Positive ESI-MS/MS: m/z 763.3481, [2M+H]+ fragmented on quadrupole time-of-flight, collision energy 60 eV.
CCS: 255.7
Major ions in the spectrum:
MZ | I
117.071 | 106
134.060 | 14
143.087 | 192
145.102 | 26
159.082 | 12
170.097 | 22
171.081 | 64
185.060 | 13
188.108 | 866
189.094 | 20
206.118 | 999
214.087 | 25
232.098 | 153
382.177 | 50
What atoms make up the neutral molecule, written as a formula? C21H23N3O4
For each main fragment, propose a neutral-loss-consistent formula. 382.177 C21H24N3O4+; 232.098 C13H14NO3+; 206.118 C12H16NO2+; 188.108 C12H14NO+; 171.081 C12H11O+; 143.087 C11H11+; 117.071 C9H9+
Molecular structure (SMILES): NC(=O)c1ccc(CNC(=O)N2CCC(c3ccccc3C(=O)O)CC2)cc1
